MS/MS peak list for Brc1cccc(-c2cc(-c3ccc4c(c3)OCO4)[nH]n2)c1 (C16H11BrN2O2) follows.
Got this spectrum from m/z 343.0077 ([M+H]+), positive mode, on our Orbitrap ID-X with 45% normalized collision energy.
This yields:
HIGH, over 30%	285.0028 [C14H10BrN2+] 264.0898 [C16H12N2O2+]
MID, 5 to 30%	312.9976 [C15H10BrN2O+] 178.0780 343.0080 [C16H12BrN2O2+] 234.0791 [C15H10N2O+] 263.0819 [C16H11N2O2+] 206.0840 [C14H10N2+] 135.0441
LOW, up to 5%	256.9963 181.9602 132.0444
